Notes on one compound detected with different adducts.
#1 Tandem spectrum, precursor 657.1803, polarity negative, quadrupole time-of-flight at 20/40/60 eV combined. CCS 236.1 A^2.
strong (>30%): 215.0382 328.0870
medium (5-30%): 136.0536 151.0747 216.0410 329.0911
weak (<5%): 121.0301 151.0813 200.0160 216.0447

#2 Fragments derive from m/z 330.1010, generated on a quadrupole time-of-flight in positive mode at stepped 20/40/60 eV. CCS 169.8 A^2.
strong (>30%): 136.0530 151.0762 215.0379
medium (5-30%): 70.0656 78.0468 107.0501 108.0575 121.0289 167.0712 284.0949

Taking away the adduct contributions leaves 329.0938 from 657.1803 as [2M-H]-, 329.0937 from 330.1010 as [M+H]+.
Question: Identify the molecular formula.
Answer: C14H19NO6S
Question: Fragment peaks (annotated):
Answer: from the [M+H]+ precursor, 284.0949 C13H18NO4S+; 215.0379 C9H11O4S+; 151.0762 C9H11O2+; 136.0530 C8H8O2+; 70.0656 C4H8N+
Question: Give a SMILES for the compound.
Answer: COc1cc(C)c(S(=O)(=O)N2CCCC2C(=O)O)cc1OC
Question: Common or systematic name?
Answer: 1-(4,5-dimethoxy-2-methylbenzenesulfonyl)pyrrolidine-2-carboxylic acid
